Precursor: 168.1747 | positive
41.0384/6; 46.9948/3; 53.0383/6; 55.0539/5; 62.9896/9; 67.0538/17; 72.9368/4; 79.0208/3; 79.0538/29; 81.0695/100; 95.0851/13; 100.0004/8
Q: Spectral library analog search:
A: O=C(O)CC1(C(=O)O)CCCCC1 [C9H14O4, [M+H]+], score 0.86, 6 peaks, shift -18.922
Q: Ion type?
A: [M+H]+
Q: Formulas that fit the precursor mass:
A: C11H21N (+0.1 ppm)
Q: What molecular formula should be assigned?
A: C11H21N
Q: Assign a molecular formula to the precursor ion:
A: C11H22N+
Q: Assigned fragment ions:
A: 95.0851 C7H11+; 81.0695 C6H9+; 79.0538 C6H7+; 67.0538 C5H7+; 55.0539 C4H7+; 53.0383 C4H5+; 41.0384 C3H5+
Q: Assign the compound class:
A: Monoterpenoids
Q: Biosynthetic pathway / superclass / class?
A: Terpenoids / Monoterpenoids / Camphane monoterpenoids
Q: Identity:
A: N,2,3,3-tetramethylbicyclo[2.2.1]heptan-2-amine
Q: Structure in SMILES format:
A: CNC1(C)C2CCC(C2)C1(C)C
Q: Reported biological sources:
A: Wettsteinia inversa
Q: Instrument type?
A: Orbitrap ID-X
Q: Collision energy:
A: 60% (normalized)
